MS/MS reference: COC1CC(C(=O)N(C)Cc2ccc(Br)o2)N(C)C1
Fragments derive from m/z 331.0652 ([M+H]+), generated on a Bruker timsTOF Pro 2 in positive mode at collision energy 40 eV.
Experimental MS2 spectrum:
peaks:
  82.066: 100  # C5H8N+
  114.092: 84  # C6H12NO+
  158.945: 62  # C5H4BrO+
  130.950: 44  # C4H4Br+
  112.076: 3  # C6H10NO+
Ion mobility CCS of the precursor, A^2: 162.8
